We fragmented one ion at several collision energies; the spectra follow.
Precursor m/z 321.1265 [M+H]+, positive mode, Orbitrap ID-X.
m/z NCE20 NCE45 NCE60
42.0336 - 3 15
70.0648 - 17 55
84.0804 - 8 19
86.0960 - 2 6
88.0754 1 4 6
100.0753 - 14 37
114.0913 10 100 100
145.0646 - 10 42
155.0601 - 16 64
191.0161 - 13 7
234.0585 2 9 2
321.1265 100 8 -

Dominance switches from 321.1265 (C16H21N2O3S+) to 114.0913 (C6H12NO+) across the collision energy range.
FRAGMENTS	191.0161 C10H7O2S+, 114.0913 C6H12NO+, 100.0753 C5H10NO+, 84.0804 C5H10N+, 70.0648 C4H8N+, 42.0336 C2H4N+
FORMULA	C16H20N2O3S
SMILES	O=S(=O)(NCCN1CCOCC1)c1ccc2ccccc2c1
